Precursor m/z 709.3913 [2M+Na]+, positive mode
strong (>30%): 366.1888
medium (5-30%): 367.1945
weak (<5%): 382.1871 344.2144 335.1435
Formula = C18H25N5O2
Rdbe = 9
Instrument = Bruker timsTOF Pro 2
Collision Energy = stepped 20/40/60 eV
